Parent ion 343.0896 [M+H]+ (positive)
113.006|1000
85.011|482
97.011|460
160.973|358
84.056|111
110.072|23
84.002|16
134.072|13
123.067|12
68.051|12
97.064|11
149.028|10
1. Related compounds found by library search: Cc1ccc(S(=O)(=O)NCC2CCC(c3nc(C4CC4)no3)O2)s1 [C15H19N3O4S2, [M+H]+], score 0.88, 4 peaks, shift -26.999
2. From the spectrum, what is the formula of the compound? C13H18N4O3S2
3. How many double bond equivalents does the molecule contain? 7
4. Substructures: methoxy; sulfonamide; pyrrolidine; thiophene
5. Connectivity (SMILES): COC1CC(c2nncn2C)N(S(=O)(=O)c2ccc(C)s2)C1
6. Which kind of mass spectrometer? Bruker timsTOF Pro 2
7. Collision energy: 60 eV
8. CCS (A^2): 170.9
